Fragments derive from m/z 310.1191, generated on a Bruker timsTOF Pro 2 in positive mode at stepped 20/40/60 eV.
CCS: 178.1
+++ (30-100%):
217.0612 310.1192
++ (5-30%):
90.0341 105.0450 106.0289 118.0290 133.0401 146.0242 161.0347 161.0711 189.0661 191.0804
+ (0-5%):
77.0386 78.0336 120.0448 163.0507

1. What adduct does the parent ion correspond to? [M+H]+
2. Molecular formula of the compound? C17H15N3O3
3. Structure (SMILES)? CCn1c(=O)[nH]c2cc(C(=O)Nc3ccccc3)ccc2c1=O
